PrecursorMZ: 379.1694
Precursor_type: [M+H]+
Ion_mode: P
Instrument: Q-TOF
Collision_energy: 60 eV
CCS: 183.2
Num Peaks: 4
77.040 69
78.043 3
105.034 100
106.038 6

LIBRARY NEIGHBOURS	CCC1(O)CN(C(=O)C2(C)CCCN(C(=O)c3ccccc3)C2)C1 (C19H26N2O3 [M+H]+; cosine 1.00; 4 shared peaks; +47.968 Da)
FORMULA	C19H26N2O4S
FRAGMENTS	105.034 C7H5O+; 77.040 C6H5+
SMILES	O=C(CS(=O)(=O)C1CCCC1)N1CCCN(C(=O)c2ccccc2)CC1
